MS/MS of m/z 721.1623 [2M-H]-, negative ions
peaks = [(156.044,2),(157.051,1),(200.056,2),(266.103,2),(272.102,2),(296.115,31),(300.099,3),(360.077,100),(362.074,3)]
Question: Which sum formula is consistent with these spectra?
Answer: C15H15N5O4S
Question: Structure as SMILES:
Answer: O=C(NC1C=CC(CO)C1)c1ccc2c(c1)S(=O)(=O)Nc1ncnn1-2
Question: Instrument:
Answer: Bruker timsTOF Pro 2
Question: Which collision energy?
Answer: 60 eV
Question: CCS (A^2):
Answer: 244.3
